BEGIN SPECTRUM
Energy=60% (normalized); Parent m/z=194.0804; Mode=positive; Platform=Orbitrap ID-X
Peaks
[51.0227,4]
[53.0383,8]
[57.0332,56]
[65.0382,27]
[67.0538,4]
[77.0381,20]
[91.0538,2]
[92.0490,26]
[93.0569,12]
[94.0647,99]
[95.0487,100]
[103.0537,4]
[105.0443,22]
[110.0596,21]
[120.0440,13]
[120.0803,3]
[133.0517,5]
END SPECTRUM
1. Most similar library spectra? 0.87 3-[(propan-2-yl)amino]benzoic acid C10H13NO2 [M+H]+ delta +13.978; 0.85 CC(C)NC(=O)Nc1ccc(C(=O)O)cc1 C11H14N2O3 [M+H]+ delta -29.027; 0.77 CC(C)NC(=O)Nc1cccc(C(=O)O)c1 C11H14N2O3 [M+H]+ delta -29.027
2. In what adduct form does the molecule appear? [M+H]+
3. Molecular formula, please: C10H11NO3
4. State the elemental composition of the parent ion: C10H12NO3+
5. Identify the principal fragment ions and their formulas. 110.0596 C6H8NO+, 95.0487 C6H7O+, 94.0647 C6H8N+, 92.0490 C6H6N+, 57.0332 C3H5O+
6. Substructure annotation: carboxylic acid; amide; benzene ring
7. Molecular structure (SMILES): CCC(=O)Nc1cccc(C(=O)O)c1
